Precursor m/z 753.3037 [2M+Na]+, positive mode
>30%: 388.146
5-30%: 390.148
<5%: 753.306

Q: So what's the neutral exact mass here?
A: 365.1562
Q: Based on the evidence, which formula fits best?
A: C21H23N3OS
Q: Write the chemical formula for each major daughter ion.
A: 388.146 C21H23N3NaOS+
Q: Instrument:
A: Bruker timsTOF Pro 2
Q: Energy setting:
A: 20 eV
Q: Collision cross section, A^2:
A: 270.6
